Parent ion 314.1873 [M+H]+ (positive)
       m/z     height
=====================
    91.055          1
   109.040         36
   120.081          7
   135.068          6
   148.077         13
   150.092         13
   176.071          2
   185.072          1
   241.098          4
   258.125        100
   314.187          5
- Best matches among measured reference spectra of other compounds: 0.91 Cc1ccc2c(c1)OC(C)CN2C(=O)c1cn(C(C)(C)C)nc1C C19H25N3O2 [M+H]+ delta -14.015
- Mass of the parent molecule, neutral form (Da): 313.1790
- Give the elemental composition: C18H23N3O2
- Give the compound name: 4-(1-tert-butyl-5-methyl-1H-pyrazole-4-carbonyl)-7-methyl-3,4-dihydro-2H-1,4-benzoxazine
- Structure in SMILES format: Cc1ccc2c(c1)OCCN2C(=O)c1cnn(C(C)(C)C)c1C
- Instrument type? Bruker timsTOF Pro 2
- Which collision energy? stepped 20/40/60 eV
- CCS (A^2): 176.6
